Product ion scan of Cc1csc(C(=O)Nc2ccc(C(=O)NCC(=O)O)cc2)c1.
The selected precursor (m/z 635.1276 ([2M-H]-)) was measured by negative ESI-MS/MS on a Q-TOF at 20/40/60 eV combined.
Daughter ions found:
strong (>30%): 317.060 [C15H13N2O4S-]
medium (5-30%): 216.049 [C12H10NOS-] 273.070 [C14H13N2O2S-]
weak (<5%): 175.051 [C9H7N2O2-]
